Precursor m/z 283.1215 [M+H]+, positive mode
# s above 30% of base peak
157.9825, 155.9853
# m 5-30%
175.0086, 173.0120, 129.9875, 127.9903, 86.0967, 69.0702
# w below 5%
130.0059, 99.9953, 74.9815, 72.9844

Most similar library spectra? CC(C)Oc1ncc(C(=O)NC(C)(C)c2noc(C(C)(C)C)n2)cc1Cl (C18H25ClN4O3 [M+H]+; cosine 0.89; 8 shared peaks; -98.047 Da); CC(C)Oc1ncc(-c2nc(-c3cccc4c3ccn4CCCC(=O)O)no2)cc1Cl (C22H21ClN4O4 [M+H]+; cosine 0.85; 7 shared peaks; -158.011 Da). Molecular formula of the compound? C14H19ClN2O2. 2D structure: CC(C)Oc1ncc(C(=O)NC(C)C2CC2)cc1Cl. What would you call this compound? 5-chloro-N-(1-cyclopropylethyl)-6-(propan-2-yloxy)pyridine-3-carboxamide. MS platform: Bruker timsTOF Pro 2. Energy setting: 40 eV. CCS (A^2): 170.2.
